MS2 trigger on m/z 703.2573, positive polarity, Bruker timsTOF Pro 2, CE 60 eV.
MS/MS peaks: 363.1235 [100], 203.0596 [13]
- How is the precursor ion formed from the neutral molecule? [2M+Na]+
- Based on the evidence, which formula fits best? C18H17FN4O2
- RDBE: 12
